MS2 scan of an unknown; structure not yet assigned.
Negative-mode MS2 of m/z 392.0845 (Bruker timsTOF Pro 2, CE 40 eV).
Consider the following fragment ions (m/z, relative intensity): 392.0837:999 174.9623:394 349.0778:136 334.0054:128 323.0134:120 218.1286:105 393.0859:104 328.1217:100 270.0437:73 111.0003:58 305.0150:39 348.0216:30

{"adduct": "[M-H]-", "formula": "C18H20ClN3O3S", "name": "2-(4-chlorobenzenesulfonamido)-5-(piperidin-1-yl)benzamide", "smiles": "NC(=O)c1cc(N2CCCCC2)ccc1NS(=O)(=O)c1ccc(Cl)cc1"}
